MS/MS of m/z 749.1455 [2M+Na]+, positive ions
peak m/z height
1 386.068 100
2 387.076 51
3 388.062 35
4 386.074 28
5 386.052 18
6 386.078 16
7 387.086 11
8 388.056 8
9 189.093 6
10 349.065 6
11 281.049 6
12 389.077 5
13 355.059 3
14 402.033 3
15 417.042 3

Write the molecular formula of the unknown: C17H15ClFN3O3. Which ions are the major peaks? 281.049 C13H11ClFN2O2+. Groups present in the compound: amide, benzene ring, pyridine, aryl fluoride, aryl chloride. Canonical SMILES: c1c(C(=O)NC2(C(N)=O)CC2)c(=O)c2cc(F)c(Cl)cc2n1C1CC1. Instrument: Bruker timsTOF Pro 2. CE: 40 eV. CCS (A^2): 248.6.
